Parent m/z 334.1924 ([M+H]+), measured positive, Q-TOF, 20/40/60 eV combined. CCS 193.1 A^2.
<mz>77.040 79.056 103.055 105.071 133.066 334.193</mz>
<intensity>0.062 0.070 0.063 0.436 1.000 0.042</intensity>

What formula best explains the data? C21H23N3O
Resolved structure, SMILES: Cc1ccc(C)c(C(=O)N2CCN(Cc3ccc(C#N)cc3)CC2)c1
